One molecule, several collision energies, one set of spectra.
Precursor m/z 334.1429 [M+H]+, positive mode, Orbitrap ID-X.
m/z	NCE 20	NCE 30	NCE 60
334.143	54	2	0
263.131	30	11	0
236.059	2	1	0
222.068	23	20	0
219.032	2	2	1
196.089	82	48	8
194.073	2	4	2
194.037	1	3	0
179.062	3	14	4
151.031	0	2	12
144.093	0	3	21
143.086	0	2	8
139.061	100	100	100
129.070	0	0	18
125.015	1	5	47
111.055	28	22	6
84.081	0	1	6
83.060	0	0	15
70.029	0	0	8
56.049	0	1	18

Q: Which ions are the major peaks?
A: 222.068 C12H13ClNO+, 196.089 C11H15ClN+, 179.062 C11H12Cl+, 151.031 C9H8Cl+, 144.093 C11H12+, 139.061 C5H7N4O+, 129.070 C10H9+, 125.015 C7H6Cl+
Q: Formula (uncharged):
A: C16H20ClN5O
Q: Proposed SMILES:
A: Cc1c(NC(=O)N2CCC(c3ccc(Cl)cc3)CC2)nnn1C
